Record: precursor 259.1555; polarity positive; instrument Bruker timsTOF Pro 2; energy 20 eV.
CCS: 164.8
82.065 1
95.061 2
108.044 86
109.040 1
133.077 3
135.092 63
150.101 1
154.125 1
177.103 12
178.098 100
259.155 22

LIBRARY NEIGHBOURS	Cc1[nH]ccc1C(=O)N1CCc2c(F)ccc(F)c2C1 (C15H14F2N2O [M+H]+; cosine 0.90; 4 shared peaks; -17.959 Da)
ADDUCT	[M+H]+
FORMULA	C14H18N4O
SMILES	Cn1cc(C2CCCN2C(=O)c2cccn2C)cn1
NAME	1-methyl-4-[1-(1-methyl-1H-pyrrole-2-carbonyl)pyrrolidin-2-yl]-1H-pyrazole
